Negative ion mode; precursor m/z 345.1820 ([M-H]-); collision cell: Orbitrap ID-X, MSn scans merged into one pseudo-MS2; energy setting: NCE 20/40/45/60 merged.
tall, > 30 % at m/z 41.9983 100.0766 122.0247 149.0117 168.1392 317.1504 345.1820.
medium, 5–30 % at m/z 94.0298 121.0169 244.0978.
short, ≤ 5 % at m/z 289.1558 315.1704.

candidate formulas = C19H26N2O4 (+0.1 ppm), C11H28ClFN6O3 (-0.8 ppm), C9H28Cl2N10 (+5.0 ppm); 21 CHNOPSFCl formulas within 5 ppm
formula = C19H26N2O4
fragments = 317.1504 C17H21N2O4-; 168.1392 C10H18NO-; 149.0117 C7H3NO3-; 122.0247 C6H4NO2-; 41.9983 CNO-
name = N-(2,3-dihydro-1,4-benzodioxin-6-yl)-1-(2,2-dimethylpropanoyl)piperidine-4-carboxamide
smiles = O1CCOc2cc(NC(=O)C3CCN(C(=O)C(C)(C)C)CC3)ccc21
